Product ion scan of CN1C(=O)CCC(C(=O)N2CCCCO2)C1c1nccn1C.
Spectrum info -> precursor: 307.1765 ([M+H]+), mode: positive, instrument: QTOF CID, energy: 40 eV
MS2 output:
major (above 30% of base peak): 189.0663 [C10H9N2O2+], 161.0714 [C9H9N2O+], 220.1090 [C11H14N3O2+], 138.0554 [C7H8NO2+], 133.0764 [C8H9N2+]
moderate (5-30%): 135.0920 [C8H11N2+], 192.1139 [C10H14N3O+], 84.0450 [C4H6NO+], 163.0870 [C9H11N2O+], 121.0770 [C7H9N2+], 124.0875 [C6H10N3+], 95.0609 [C5H7N2+], 83.0611 [C4H7N2+], 96.0685 [C5H8N2+], 225.1240 [C11H17N2O3+], 86.0605 [C4H8NO+], 110.0604 [C6H8NO+]
minor (below 5%): 110.0717 [C5H8N3+], 114.0552 [C5H8NO2+], 153.0664 [C7H9N2O2+]
Ion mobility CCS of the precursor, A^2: 169.1
